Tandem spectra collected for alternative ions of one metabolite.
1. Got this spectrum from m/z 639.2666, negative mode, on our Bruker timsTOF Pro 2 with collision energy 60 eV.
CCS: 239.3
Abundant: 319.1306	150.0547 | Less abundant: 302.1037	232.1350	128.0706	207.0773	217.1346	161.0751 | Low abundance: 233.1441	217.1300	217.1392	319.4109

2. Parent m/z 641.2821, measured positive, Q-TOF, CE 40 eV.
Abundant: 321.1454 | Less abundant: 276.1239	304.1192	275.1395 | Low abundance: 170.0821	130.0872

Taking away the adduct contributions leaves 320.1369 from 639.2666 as [2M-H]-; 320.1374 from 641.2821 as [2M+H]+.
{"formula": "C16H20N2O5", "fragments": "from the [2M+H]+ precursor, 321.1454 C16H21N2O5+; 304.1192 C16H18NO5+; 276.1239 C15H18NO4+; 275.1395 C15H19N2O3+", "name": "1-{2-[4-(carbamoylmethyl)phenoxy]acetyl}-3-methylpyrrolidine-3-carboxylic acid", "smiles": "CC1(C(=O)O)CCN(C(=O)COc2ccc(CC(N)=O)cc2)C1"}
